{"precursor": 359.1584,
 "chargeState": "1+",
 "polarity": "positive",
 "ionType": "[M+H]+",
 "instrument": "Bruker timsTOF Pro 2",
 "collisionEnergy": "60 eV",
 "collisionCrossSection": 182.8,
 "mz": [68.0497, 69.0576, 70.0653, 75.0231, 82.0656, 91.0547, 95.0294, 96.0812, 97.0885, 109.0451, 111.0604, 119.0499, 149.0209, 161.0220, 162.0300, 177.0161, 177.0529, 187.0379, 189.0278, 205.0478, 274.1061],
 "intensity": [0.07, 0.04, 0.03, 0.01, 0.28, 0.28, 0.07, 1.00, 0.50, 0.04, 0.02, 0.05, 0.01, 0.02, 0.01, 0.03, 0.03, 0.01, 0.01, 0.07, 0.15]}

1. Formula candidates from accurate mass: C17H21F3N2O3 (+1.9 ppm), C10H24F2N8S2 (-6.2 ppm), C16H23FN2O6 (-8.1 ppm), C15H20F6N2O (+8.8 ppm); 74 CHNOPSFCl formulas within 10 ppm
2. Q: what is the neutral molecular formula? C17H21F3N2O3
3. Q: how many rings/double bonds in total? 7
4. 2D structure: O=C(NC1CC1)C1CCCN1CCOc1ccc(OC(F)(F)F)cc1
